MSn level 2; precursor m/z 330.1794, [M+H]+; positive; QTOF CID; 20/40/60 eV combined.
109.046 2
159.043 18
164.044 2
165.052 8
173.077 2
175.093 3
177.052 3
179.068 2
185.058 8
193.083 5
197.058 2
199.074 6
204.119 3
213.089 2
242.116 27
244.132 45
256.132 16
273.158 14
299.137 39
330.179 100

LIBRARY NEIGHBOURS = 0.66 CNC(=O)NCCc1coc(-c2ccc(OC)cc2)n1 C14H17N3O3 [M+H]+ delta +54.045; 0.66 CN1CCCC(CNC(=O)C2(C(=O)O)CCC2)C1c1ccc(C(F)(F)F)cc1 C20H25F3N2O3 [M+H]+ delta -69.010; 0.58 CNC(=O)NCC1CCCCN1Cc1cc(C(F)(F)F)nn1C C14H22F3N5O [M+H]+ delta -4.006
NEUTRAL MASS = 329.1715
CANDIDATE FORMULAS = C11H20FN9O2 (-0.8 ppm), C13H23F4N3O2 (-1.6 ppm), C16H22F3N3O (+1.9 ppm), C14H19N9O (+2.6 ppm), C13H29ClFN3OS (+5.3 ppm); 32 CHNOPSFCl formulas within 10 ppm
FORMULA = C16H22F3N3O
FRAGMENTS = 299.137 C15H18F3N2O+; 244.132 C13H17F3N+; 242.116 C13H15F3N+
NEUTRAL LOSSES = CH5N (methylamine) to 299.137
SMILES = CNC(=O)NCC1CCCN(C)C1c1ccc(C(F)(F)F)cc1
